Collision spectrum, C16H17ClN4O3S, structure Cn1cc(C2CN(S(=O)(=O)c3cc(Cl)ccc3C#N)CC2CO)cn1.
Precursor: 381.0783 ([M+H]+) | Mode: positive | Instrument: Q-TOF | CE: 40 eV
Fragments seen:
mz | Relative intensity [%]
----- | -----
94.0651 | 28
95.0604 | 100
121.0765 | 68
133.0758 | 22
135.0921 | 94
139.0870 | 58
147.0921 | 53
148.0896 | 21
162.1027 | 32
163.1100 | 25
199.9572 | 45
CCS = 186.7
